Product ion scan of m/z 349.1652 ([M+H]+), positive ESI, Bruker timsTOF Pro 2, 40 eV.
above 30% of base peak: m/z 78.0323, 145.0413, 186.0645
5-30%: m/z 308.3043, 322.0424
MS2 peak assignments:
186.0645 C10H8N3O+, 78.0323 C5H4N+
Which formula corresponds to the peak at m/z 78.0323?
C5H4N+
The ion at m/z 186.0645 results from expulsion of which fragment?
C10H13NO
Formula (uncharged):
C20H20N4O2
Functional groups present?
amide, alcohol, benzene ring, pyridine, pyrazole
Any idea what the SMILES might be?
Cc1c(C(=O)N2CCc3ccccc3C2CO)cnn1-c1ccccn1
